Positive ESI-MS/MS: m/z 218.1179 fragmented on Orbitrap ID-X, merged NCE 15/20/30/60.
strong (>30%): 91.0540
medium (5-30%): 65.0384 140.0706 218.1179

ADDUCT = [M+H]+
NEUTRAL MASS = 217.1103
FORMULA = C13H15NO2
PRECURSOR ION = C13H16NO2+
FRAGMENTS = 140.0706 C7H10NO2+; 91.0540 C7H7+; 65.0384 C5H5+
NEUTRAL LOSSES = C6H6 (benzene) to 140.0706
SMILES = CC(=O)C1CCC(=O)N1Cc1ccccc1
NAME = 5-acetyl-1-benzylpyrrolidin-2-one
